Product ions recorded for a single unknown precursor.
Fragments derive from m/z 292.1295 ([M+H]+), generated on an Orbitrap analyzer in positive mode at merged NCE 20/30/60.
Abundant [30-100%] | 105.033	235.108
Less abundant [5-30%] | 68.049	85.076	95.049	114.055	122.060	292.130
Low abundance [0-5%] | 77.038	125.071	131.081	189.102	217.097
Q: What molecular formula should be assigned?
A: C14H17N3O4
Q: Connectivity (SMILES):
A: NCC(=O)N1CC(NC(=O)c2ccccc2)CC1C(=O)O
Q: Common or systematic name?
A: Danegaptide
